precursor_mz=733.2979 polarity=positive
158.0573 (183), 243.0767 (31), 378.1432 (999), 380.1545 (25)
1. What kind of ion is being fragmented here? [2M+Na]+
2. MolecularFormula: C19H21N3O4
3. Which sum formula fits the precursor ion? C38H42N6NaO8+
4. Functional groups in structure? amide, benzene ring, pyridine
5. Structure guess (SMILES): CC(=O)N1CC(C(=O)NCc2c(C)cc(C)[nH]c2=O)Oc2ccccc21
6. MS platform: Bruker timsTOF Pro 2
7. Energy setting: 60 eV
8. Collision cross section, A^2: 257.7
